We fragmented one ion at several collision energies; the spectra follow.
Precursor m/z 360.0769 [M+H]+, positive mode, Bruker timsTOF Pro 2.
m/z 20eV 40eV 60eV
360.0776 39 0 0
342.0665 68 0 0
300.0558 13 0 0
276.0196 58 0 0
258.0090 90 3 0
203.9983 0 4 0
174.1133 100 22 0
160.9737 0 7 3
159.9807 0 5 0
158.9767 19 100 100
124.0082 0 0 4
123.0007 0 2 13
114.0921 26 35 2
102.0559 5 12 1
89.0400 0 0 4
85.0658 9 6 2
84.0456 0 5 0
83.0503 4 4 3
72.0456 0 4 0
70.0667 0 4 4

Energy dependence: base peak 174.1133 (C8H16NO3+) at low CE -> 158.9767 (C7H5Cl2+) at high CE.
1. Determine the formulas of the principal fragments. 342.0665 C16H18Cl2NO3+; 300.0558 C14H16Cl2NO2+; 276.0196 C11H12Cl2NO3+; 258.0090 C11H10Cl2NO2+; 174.1133 C8H16NO3+; 158.9767 C7H5Cl2+; 123.0007 C7H4Cl+; 114.0921 C6H12NO+
2. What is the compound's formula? C16H19Cl2NO4
3. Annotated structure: C(C(=O)N(CCC(=O)O)C1CCOCC1)c1ccc(Cl)c(Cl)c1
